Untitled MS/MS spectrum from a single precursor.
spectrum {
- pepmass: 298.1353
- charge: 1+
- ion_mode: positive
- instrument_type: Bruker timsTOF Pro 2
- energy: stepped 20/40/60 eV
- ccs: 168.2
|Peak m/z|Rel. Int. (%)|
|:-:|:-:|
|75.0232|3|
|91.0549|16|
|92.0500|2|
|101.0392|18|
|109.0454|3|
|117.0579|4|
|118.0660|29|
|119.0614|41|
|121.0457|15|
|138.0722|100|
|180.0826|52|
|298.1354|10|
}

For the [M+H]+ case the neutral comes to 298.1353 - 1.0073 = 297.1280 Da.
Of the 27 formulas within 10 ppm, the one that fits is C17H16FN3O (+1.0 ppm, RDBE 11).
The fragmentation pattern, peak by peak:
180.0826 C10H11FNO+, loss of C7H6N2
138.0722 C8H9FN+, loss of C9H8N2O
121.0457 C8H6F+, loss of C9H11N3O
109.0454 C7H6F+, loss of C10H11N3O; fluorobenzyl
The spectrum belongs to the C17H16FN3O compound c12ccccc1n(CC(NC(C)=O)c1ccc(F)cc1)cn2.
